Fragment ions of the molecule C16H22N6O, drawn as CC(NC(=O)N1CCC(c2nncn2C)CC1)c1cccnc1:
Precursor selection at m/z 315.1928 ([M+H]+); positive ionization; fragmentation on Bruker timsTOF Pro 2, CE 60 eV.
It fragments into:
106.066|47; 108.058|32; 122.072|87; 123.080|63; 134.072|33; 136.088|29; 150.104|100; 193.109|54
CCS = 169.4
